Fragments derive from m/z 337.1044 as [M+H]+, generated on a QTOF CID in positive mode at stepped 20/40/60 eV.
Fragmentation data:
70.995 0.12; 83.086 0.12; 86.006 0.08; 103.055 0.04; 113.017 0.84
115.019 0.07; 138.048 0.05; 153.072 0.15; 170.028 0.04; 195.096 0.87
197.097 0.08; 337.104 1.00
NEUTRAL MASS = 336.0966
PRECURSOR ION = C16H21N2O2S2+
FRAGMENTS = 195.096 C10H15N2S+, 113.017 C4H5N2S+, 83.086 C6H11+
FORMULA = C16H20N2O2S2
RDBE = 8
GROUPS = sulfone; benzene ring; thiazole
SMILES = O=S(=O)(Cc1csc(NC2CCCCC2)n1)c1ccccc1
